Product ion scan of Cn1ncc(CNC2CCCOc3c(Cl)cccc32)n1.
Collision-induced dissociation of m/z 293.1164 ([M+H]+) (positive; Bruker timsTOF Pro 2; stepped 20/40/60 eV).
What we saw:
{96.0567, 0.12} <C4H6N3+>, {117.0710, 0.12} <C9H9+>, {125.0162, 0.19} <C7H6Cl+>, {131.0501, 0.19} <C9H7O+>, {141.0112, 0.11} <C7H6ClO+>, {145.0658, 0.27} <C10H9O+>, {146.0736, 0.47}, {181.0428, 1.00} <C10H10ClO+>
Ion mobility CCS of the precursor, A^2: 167.0
